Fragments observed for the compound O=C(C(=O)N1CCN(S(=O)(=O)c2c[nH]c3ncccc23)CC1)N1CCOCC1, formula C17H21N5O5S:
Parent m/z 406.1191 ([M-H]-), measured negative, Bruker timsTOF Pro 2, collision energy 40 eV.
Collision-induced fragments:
116.038, 0.42 = C7H4N2- | 132.033, 0.49 | 180.000, 1.00 | 406.120, 0.88 = C17H20N5O5S-
